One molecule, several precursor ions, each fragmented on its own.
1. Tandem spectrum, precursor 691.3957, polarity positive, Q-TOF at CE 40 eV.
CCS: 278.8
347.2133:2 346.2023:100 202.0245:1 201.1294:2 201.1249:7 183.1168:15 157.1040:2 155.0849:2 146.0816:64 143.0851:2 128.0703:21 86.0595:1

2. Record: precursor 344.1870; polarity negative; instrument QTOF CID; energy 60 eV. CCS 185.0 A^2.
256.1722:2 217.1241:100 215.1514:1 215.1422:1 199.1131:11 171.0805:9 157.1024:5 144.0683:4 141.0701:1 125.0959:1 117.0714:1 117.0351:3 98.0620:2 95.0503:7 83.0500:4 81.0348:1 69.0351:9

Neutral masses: 345.1942 from 691.3957 as [2M+H]+, 345.1943 from 344.1870 as [M-H]-.
1. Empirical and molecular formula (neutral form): C20H27NO4
2. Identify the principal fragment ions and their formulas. from the [2M+H]+ precursor, 346.2023 C20H28NO4+, 183.1168 C14H15+, 146.0816 C6H12NO3+, 128.0703 C6H10NO2+
3. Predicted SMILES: c1cccc(C2CCC(CC(=O)N3CCOC(CC(=O)O)C3)CC2)c1
